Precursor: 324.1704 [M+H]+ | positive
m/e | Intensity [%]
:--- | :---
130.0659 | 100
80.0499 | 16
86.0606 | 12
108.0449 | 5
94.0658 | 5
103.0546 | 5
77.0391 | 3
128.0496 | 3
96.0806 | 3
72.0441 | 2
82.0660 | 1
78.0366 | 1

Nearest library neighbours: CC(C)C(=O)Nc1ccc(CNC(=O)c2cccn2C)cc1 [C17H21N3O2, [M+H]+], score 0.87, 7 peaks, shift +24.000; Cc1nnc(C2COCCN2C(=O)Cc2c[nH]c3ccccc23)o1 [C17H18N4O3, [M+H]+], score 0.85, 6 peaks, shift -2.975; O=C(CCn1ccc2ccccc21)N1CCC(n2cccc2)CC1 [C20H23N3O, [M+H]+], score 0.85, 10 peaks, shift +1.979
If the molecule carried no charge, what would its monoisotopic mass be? 323.1634
What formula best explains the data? C19H21N3O2
Label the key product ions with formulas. 130.0659 C9H8N+; 86.0606 C4H8NO+; 80.0499 C5H6N+
Putative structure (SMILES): C1CN(C(=O)Cc2c[nH]c3ccccc23)C(c2cccn2C)CO1
Instrument: Bruker timsTOF Pro 2
Which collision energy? 60 eV
CCS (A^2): 168.6
